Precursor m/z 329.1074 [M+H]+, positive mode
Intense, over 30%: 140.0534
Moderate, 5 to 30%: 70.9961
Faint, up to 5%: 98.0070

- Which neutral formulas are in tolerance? C16H16N4O2S (+2.2 ppm), C23H17Cl (-5.3 ppm), C19H18FO2P (-8.3 ppm); 73 CHNOPSFCl formulas within 10 ppm
- Molecular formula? C16H16N4O2S
- Top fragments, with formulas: 140.0534 C7H10NS+
- Single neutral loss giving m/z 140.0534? C9H7N3O2
- RDB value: 11
- Molecular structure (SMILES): c1cc(NC(=O)C(=O)NCc2csc(C(C)C)n2)ccc1C#N
- Which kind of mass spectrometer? Bruker timsTOF Pro 2
- Which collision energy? 40 eV
- Collision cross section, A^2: 187.2
